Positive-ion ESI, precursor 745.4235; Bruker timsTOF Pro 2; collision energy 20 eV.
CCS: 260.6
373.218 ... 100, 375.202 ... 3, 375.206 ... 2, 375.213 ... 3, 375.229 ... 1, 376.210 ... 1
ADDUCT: [2M+H]+
FORMULA: C18H32N2O4S
